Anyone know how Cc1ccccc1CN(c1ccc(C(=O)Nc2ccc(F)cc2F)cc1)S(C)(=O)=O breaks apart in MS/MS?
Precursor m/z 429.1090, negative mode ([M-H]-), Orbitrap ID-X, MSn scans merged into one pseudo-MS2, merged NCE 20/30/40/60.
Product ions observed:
227.062:100 136.020:75 331.123:36 117.045:20 116.014:16[C7H2NO-] 65.003:8 78.985:7[CH3O2S-] 88.019:6[C6H2N-] 429.107:6[C22H19F2N2O3S-] 225.046:5 65.998:5 120.025:4[C7H3FN-]
